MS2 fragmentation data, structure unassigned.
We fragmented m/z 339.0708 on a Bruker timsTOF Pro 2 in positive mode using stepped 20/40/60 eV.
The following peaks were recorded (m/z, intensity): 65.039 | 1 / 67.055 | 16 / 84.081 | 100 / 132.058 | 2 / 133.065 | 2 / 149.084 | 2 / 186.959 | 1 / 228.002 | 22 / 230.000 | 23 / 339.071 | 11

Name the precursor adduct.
[M+H]+
Identify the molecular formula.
C15H19BrN2O2
Suggested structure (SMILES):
NC(C(=O)N1CCOc2ccc(Br)cc2C1)C1CCC1
